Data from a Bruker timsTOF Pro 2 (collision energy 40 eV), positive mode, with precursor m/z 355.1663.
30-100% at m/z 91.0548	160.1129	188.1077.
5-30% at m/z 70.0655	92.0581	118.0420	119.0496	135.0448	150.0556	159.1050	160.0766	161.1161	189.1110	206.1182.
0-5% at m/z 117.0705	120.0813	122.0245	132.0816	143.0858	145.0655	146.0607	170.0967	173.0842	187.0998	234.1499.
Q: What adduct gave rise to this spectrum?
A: [M+H]+
Q: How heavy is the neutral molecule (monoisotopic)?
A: 354.1580
Q: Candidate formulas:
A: C17H23FN2O5 (-0.2 ppm), C19H27ClO4 (-2.2 ppm), C20H22N2O4 (+3.0 ppm), C15H31ClN2OS2 (+6.7 ppm), C17H23F5O2 (-7.9 ppm); 65 CHNOPSFCl formulas within 10 ppm
Q: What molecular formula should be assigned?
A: C20H22N2O4
Q: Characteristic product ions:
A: 91.0548 = benzyl/tropylium, 70.0655 = pyrrolinium (proline/pyrrolidine immonium)
Q: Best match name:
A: [4-(pyrrolidine-1-carbonyl)phenyl]methyl 2-ethoxypyridine-3-carboxylate
Q: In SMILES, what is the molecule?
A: CCOc1ncccc1C(=O)OCc1ccc(C(=O)N2CCCC2)cc1
